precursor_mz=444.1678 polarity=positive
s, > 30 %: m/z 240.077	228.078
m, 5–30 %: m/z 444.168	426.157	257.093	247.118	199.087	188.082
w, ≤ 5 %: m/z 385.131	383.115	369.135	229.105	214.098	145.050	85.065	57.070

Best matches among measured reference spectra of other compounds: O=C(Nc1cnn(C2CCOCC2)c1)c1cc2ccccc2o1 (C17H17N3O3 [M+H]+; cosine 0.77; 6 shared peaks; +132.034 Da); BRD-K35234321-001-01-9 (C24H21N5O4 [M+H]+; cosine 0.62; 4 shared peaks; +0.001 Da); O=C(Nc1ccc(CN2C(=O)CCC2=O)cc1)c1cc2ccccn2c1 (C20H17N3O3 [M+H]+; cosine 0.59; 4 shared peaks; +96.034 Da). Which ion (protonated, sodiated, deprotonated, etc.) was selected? [M+H]+. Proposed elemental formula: C24H21N5O4. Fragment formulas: 426.157 C24H20N5O3+, 257.093 C14H13N2O3+, 240.077 C13H10N3O2+, 228.078 C12H10N3O2+, 199.087 C12H11N2O+. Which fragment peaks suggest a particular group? 57.070 = butyl cation. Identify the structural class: Organoheterocyclic compounds > Diazanaphthalenes > Benzodiazines. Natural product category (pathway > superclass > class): Alkaloids > Anthranilic acid alkaloids > Quinazoline alkaloids. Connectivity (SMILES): CC1NC2N(C1=O)c1ccccc1C21CC2C(=O)N(C)C(O1)c1nc3ccccc3c(=O)n12. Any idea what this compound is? Cottoquinazoline F. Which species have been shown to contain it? Aspergillus fischeri. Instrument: Orbitrap ID-X. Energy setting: NCE 20.
